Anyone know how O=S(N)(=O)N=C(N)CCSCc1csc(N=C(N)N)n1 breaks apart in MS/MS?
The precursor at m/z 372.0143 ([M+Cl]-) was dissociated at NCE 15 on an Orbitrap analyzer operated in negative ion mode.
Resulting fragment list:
**large [30-100%]** 148.0179 [C3H6N3O2S-] 336.0359 [C8H14N7O2S3-]
**medium [5-30%]** 240.0373 [C8H10N5S2-] 293.0396 372.0123
**small [0-5%]** 77.9649 [NO2S-] 94.9914 113.9416 187.0113 [C5H7N4S2-] 326.0075
